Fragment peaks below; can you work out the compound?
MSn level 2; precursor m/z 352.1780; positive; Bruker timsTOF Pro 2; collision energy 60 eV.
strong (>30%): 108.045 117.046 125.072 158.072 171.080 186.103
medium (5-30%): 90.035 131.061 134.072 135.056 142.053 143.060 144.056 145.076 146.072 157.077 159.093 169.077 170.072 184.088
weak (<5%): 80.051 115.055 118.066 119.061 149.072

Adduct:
[M+H]+
Best-fit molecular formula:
C19H21N5O2
What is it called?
N-[(4-{[1-(5-cyano-6-methylpyridin-2-yl)pyrrolidin-3-yl]oxy}pyridin-2-yl)methyl]acetamide
Top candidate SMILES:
N(Cc1cc(OC2CCN(c3ccc(C#N)c(C)n3)C2)ccn1)C(C)=O
